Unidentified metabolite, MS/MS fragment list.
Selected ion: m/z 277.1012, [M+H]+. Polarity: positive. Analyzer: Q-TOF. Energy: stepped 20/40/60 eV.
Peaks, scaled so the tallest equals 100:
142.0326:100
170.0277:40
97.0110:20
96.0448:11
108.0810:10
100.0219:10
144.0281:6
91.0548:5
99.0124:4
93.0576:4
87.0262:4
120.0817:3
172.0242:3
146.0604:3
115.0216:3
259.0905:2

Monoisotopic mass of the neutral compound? 276.0932. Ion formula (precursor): C14H17N2O2S+. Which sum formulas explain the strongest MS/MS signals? 170.0277 C7H8NO2S+, 142.0326 C6H8NOS+, 108.0810 C7H10N+, 100.0219 C4H6NS+, 99.0124 C4H5NS+, 96.0448 C5H6NO+, 93.0576 C6H7N+, 91.0548 C7H7+. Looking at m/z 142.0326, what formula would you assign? C6H8NOS+. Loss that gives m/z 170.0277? C7H9N. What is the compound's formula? C14H16N2O2S. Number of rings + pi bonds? 8. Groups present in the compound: amide, thioether, benzene ring. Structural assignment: Cc1ccc(NC(=O)CSCc2cc(C)on2)cc1. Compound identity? 2-{[(5-methyl-1,2-oxazol-3-yl)methyl]sulfanyl}-N-(4-methylphenyl)acetamide.
